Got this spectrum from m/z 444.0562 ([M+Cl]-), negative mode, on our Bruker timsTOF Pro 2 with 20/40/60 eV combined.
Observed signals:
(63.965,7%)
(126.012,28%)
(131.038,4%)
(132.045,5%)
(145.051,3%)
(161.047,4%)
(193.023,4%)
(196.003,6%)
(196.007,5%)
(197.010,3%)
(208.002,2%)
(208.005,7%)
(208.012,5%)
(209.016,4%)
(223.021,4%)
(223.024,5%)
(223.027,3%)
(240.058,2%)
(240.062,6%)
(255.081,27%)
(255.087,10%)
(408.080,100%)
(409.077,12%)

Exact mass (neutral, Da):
409.0863
Formulas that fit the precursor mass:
C18H20ClN3O4S (+1.2 ppm), C12H24FNO9S2 (-2.1 ppm), C15H18ClF2N3O6 (+3.9 ppm), C19H21ClNO5P (+5.4 ppm), C9H19ClF3N9S2 (+5.5 ppm); 205 CHNOPSFCl formulas within 10 ppm
What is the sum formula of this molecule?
C18H20ClN3O4S
Groups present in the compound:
amide, sulfonamide, benzene ring, aryl chloride
Inferred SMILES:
c1(S(=O)(=O)N(C)C)cccc(C(=O)N(C)CC(=O)Nc2ccc(Cl)cc2)c1
